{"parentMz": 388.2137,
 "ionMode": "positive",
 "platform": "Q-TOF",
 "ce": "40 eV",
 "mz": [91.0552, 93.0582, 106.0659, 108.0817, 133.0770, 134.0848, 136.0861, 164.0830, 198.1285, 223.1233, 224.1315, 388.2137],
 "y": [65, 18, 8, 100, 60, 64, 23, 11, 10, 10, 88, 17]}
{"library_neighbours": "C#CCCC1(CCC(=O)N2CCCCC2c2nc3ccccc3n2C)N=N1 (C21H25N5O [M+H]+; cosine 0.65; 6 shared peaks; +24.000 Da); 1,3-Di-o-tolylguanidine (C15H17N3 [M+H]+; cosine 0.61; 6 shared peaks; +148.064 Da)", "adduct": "[M+H]+", "formula": "C23H25N5O", "name": "1-benzyl-4-(1-methyl-4,5,6,7-tetrahydro-1H-1,2,3-benzotriazole-6-carbonyl)-1,2,3,4-tetrahydroquinoxaline", "smiles": "Cn1nnc2c1CC(C(=O)N1CCN(Cc3ccccc3)c3ccccc31)CC2"}
